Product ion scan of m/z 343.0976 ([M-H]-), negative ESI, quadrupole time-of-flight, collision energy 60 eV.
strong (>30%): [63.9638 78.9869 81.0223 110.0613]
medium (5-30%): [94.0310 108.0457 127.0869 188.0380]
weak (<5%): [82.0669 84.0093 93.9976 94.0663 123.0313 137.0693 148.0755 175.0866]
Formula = C14H20N2O6S
Smiles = O=S(C)(=O)N1CCCCC1C(=O)NCc1cc(C(=O)O)c(C)o1
Name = 5-{[(1-methanesulfonylpiperidin-2-yl)formamido]methyl}-2-methylfuran-3-carboxylic acid
